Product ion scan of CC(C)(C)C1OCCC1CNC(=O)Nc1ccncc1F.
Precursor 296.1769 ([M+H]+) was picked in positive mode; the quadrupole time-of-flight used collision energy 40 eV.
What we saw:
# LOW
96.025 [C5H3FN+]
# MID
139.031 [C6H4FN2O+]
# HIGH
113.051 [C5H6FN2+]
